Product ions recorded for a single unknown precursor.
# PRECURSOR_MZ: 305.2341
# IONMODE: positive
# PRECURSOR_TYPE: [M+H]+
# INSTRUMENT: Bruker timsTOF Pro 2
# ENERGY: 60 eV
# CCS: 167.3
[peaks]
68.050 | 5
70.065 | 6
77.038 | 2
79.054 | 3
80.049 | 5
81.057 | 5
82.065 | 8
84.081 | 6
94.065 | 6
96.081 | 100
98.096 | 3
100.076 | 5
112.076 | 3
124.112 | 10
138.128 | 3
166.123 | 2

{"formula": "C17H28N4O", "smiles": "Cc1nccn1CCCN1CCCC(N2CCCCC2=O)C1", "name": "1'-[3-(2-methyl-1H-imidazol-1-yl)propyl]-[1,3'-bipiperidin]-2-one"}
